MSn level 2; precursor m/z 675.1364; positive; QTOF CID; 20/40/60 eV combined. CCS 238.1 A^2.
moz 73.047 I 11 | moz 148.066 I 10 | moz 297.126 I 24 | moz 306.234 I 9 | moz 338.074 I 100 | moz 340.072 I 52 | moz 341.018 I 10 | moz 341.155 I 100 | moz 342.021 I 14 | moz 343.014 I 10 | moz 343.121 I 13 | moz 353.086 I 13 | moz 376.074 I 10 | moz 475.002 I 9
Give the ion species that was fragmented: [2M+H]+
Neutral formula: C15H16ClN3O2S
